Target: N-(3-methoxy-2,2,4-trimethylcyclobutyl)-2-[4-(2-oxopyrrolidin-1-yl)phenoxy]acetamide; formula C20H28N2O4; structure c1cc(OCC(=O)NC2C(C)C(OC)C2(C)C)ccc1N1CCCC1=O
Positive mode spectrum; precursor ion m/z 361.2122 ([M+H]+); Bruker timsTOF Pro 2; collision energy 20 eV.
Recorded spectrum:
HIGH (above 30% of base peak) | 95.086 [C7H11+]	235.108 [C12H15N2O3+]	329.186 [C19H25N2O3+]
MID (5-30%) | 112.113 [C7H14N+]	124.113 [C8H14N+]	178.087 [C10H12NO2+]	190.087 [C11H12NO2+]	301.191 [C18H25N2O2+]	361.212 [C20H29N2O4+]
LOW (below 5%) | 127.112 [C8H15O+]	153.115 [C9H15NO+]	176.072 [C10H10NO2+]	218.082 [C12H12NO3+]	247.109 [C13H15N2O3+]	261.123 [C14H17N2O3+]
